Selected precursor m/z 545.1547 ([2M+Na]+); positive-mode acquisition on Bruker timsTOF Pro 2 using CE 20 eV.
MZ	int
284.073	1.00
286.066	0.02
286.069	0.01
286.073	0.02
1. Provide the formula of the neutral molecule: C14H15NO2S
2. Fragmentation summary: 284.073 C14H15NNaO2S+
